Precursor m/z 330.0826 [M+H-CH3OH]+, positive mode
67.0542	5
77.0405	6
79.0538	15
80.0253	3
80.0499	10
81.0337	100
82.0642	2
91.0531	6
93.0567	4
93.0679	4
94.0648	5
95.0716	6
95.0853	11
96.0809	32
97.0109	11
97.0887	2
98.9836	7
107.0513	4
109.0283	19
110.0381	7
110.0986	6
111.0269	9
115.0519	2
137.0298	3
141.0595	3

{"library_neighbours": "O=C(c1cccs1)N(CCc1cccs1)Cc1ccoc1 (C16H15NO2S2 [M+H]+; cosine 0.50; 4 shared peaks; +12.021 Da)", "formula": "C15H23NO5S2", "fragments": "97.0109 C5H5S+; 96.0809 C6H10N+; 95.0853 C7H11+; 81.0337 C5H5O+; 79.0538 C6H7+", "name": "2-methanesulfonyl-N-(3-methoxy-2,2,4-trimethylcyclobutyl)benzene-1-sulfonamide", "smiles": "COC1C(C)C(NS(=O)(=O)c2ccccc2S(C)(=O)=O)C1(C)C", "instrument": "Bruker timsTOF Pro 2", "collision_energy": "60 eV", "ccs": "162.4"}
